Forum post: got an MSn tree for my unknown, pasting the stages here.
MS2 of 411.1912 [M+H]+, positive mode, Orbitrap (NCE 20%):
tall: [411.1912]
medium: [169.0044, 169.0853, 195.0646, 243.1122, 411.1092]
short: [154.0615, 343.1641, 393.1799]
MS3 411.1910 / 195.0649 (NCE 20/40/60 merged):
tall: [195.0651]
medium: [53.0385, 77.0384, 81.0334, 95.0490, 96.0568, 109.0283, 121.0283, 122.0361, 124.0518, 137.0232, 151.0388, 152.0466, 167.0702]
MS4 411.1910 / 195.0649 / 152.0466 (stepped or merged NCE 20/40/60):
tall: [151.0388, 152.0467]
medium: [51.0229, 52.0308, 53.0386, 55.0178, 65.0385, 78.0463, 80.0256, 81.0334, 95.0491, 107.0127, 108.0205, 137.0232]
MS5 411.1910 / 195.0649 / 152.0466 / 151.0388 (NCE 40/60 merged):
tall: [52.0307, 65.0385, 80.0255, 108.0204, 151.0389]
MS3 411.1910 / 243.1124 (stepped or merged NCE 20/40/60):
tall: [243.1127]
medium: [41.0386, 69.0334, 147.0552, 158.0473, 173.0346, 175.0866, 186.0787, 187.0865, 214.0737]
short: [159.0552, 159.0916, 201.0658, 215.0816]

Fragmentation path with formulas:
C23H27N2O5+, minus C13H16N2O gives C10H11O4+, minus C2H3O gives C8H8O3+, minus H gives C8H7O3+
C23H27N2O5+, minus C9H12O3 gives C14H15N2O2+
formula: C23H26N2O5
smiles: COc1cc(C(=O)Nc2ccc3c(c2)N(C(=O)C2CC2)CCC3)cc(OC)c1OC
